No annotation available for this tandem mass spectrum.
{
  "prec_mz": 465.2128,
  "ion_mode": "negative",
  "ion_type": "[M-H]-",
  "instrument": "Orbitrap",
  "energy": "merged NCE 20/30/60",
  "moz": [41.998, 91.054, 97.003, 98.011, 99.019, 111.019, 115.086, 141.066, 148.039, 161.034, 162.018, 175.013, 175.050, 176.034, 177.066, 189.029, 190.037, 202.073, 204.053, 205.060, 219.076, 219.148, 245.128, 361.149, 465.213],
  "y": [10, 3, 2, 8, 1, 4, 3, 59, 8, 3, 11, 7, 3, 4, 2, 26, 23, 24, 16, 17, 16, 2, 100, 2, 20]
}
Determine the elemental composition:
C25H30N4O5
Compound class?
Amino acids, peptides, and analogues
Inferred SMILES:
COc1cc2ncn(CC(=O)NC(C(=O)NCCc3ccccc3)C(C)C)c(=O)c2cc1OC
